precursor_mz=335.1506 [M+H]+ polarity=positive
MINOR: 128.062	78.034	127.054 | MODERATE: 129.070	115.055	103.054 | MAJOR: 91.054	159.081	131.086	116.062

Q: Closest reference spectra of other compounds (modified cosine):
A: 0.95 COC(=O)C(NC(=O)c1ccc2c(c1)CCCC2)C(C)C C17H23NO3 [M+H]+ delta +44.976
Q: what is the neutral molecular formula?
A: C19H18N4O2
Q: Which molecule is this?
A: N-{[3-(pyridin-2-yl)-1,2,4-oxadiazol-5-yl]methyl}-5,6,7,8-tetrahydronaphthalene-2-carboxamide
Q: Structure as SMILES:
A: O=C(NCc1nc(-c2ccccn2)no1)c1ccc2c(c1)CCCC2
Q: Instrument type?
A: Bruker timsTOF Pro 2
Q: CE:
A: 60 eV
Q: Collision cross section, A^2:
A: 191.7
